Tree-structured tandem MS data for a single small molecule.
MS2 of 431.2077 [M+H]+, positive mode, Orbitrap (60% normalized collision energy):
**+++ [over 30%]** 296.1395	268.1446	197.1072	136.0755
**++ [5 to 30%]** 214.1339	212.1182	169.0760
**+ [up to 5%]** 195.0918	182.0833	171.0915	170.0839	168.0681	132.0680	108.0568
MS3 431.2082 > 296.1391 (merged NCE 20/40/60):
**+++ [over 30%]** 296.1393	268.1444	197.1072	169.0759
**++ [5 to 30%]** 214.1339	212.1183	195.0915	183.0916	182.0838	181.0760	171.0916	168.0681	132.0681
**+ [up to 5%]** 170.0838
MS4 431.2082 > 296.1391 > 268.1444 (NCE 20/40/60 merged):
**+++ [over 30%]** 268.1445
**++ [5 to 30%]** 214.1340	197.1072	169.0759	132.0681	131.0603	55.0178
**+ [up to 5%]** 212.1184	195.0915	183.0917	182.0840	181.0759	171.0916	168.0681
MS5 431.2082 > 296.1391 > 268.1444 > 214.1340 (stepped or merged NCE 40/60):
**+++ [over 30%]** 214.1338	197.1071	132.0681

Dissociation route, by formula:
C25H27N4O3+ -(C8H9NO)-> C17H18N3O2+ -(CO)-> C16H18N3O+ -(C3H2O)-> C13H16N3+
Q: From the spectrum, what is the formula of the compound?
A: C25H26N4O3
Q: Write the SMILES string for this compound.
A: COc1cccc(N2CC(C(=O)N3CCC(c4ccc5cccnc5n4)CC3)CC2=O)c1
Q: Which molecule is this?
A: 1-(3-methoxyphenyl)-4-[4-(1,8-naphthyridin-2-yl)piperidine-1-carbonyl]pyrrolidin-2-one
